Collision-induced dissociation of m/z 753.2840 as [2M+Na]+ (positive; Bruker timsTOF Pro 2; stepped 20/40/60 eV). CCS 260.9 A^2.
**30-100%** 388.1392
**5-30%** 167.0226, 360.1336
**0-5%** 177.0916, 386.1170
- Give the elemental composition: C19H19N5O3
- Sum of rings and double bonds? 13
- Substructures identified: amide; methoxy; benzene ring
- Enter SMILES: c1ccc(-n2cnnn2)c(C(=O)N2CCc3cc(OC)c(OC)cc3C2)c1
